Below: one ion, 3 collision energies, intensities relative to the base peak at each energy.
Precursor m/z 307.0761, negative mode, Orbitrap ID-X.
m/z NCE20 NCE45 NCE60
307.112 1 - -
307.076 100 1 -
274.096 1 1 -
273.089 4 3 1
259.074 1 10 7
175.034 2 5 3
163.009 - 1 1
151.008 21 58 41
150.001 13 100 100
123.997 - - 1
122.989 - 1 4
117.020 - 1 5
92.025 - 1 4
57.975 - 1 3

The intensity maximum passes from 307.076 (C15H11N6S-) at low energy to 150.001 (C5H2N4S-) at high energy.
1. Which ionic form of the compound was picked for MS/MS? [M-H]-
2. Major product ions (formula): 151.008 C5H3N4S-, 150.001 C5H2N4S-
3. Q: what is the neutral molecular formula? C15H12N6S
4. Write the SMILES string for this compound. Cc1nc2ccccc2nc1CSc1ncnc2nc[nH]c12
5. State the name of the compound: 2-methyl-3-[(9H-purin-6-ylsulfanyl)methyl]quinoxaline
